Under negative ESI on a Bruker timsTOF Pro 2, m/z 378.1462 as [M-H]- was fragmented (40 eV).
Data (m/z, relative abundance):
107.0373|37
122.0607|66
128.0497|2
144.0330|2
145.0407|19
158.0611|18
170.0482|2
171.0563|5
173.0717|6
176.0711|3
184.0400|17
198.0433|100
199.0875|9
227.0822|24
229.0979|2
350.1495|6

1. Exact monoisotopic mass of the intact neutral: 379.1532
2. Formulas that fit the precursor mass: C15H26ClF4NO3 (-0.7 ppm), C21H21N3O4 (+0.7 ppm), C19H26NO5P (-3.6 ppm), C19H18FN7O (-5.8 ppm), C14H21ClF3N7 (+9.4 ppm); 92 CHNOPSFCl formulas within 10 ppm
3. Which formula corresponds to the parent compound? C21H21N3O4
4. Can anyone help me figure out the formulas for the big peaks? 198.0433 C11H6N2O2-, 122.0607 C7H8NO-, 107.0373 C6H5NO-
5. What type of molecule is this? Organic acids and derivatives > Carboxylic acids and derivatives
6. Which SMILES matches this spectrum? CCN1C(=O)c2ccccc2N2C(=O)CCC12C(=O)Nc1cccc(OC)c1
